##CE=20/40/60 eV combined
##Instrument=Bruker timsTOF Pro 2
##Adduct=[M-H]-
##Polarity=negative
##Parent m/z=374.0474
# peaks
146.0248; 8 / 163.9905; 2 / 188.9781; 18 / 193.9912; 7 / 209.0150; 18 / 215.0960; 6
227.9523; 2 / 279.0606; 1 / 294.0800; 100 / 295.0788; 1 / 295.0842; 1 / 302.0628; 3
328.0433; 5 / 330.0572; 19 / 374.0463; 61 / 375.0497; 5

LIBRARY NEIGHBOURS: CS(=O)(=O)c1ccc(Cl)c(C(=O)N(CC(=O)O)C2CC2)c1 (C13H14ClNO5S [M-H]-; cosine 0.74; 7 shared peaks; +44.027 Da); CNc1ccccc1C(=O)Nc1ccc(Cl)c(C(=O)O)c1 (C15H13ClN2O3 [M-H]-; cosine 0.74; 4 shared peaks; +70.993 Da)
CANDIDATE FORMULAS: C15H18ClNO6S (+0.9 ppm), C9H17Cl2FN7O2P (+1.2 ppm), C8H13Cl2F2N9O2 (+2.5 ppm), C9H19ClF4N3O2PS (-3.6 ppm), C11H11F2N7O4S (-3.9 ppm); 162 CHNOPSFCl formulas within 10 ppm
FORMULA: C15H18ClNO6S
PRECURSOR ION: C15H17ClNO6S-
FRAGMENTS: 330.0572 C14H17ClNO4S-; 328.0433 C14H15ClNO4S-; 302.0628 C13H17ClNO3S-; 294.0800 C14H16NO4S-; 215.0960 C13H13NO2-; 193.9912 C8H4NO3S-; 188.9781 C7H6ClO2S-
NEUTRAL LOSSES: CO2 (carbon dioxide) to 330.0572, CH2O2 (formic acid (or H2O + CO)) to 328.0433
GROUPS: carboxylic acid; amide; sulfone; benzene ring; aryl chloride
SMILES: CS(=O)(=O)c1ccc(Cl)c(C(=O)N(CC(=O)O)C2CCOCC2)c1
